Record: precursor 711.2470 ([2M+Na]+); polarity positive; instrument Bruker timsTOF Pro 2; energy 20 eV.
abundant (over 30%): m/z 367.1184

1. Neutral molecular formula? C17H17FN4O3
